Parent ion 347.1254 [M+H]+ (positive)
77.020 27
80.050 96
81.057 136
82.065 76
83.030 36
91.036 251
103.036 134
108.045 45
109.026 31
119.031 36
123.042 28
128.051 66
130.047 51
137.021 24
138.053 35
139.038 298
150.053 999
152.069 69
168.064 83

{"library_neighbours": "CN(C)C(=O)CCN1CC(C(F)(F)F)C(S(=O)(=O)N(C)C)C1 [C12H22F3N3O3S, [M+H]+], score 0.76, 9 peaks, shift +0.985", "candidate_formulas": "C12H21F3N2O4S (+2.1 ppm), C15H18ClF3N4 (+2.6 ppm), C17H24ClFO2S (+3.4 ppm), C12H19ClN6O4 (+7.2 ppm); 87 CHNOPSFCl formulas within 10 ppm", "formula": "C12H21F3N2O4S", "precursor_ion": "C12H22F3N2O4S+", "smiles": "CC(C)OC(=O)CN1CC(C(F)(F)F)C(S(=O)(=O)N(C)C)C1", "instrument": "Bruker timsTOF Pro 2", "collision_energy": "60 eV", "ccs": "173.0"}
